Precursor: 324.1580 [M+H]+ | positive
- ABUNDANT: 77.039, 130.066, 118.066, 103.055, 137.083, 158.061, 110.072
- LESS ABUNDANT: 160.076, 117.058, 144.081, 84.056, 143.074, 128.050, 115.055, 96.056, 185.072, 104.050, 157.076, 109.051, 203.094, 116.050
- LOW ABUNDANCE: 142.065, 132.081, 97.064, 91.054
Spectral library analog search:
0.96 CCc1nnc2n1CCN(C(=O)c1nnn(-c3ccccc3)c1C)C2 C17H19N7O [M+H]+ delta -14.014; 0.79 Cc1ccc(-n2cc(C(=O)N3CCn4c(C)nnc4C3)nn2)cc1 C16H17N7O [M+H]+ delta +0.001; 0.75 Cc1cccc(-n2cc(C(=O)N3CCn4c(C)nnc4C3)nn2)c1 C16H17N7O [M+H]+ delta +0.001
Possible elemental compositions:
C15H30ClNS2 (-0.3 ppm), C14H22N5O2P (-1.2 ppm), C16H17N7O (+3.9 ppm), C13H21N7OS (-6.5 ppm); 33 CHNOPSFCl formulas within 10 ppm
What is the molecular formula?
C16H17N7O
Diagnostic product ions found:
77.039 = phenyl
Connectivity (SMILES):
N1(C(=O)c2nnn(-c3ccccc3)c2C)CCn2c(C)nnc2C1
State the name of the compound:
5-methyl-4-{3-methyl-5H,6H,7H,8H-[1,2,4]triazolo[4,3-a]pyrazine-7-carbonyl}-1-phenyl-1H-1,2,3-triazole
Which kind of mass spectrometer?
Bruker timsTOF Pro 2
Which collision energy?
60 eV
